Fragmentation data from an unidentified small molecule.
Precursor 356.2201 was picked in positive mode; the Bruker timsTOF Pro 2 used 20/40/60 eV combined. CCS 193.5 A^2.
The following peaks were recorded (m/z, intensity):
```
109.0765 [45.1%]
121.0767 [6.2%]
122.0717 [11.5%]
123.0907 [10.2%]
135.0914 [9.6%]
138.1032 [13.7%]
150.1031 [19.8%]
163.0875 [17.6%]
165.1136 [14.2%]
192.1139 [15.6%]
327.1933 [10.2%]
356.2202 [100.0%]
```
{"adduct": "[M+H]+", "formula": "C18H25N7O", "name": "2-{4-[(3R,4S)-4-(1,5-dimethyl-1H-pyrazol-4-yl)pyrrolidine-3-carbonyl]piperazin-1-yl}pyrazine", "smiles": "Cc1c(C2CNCC2C(=O)N2CCN(c3cnccn3)CC2)cnn1C"}
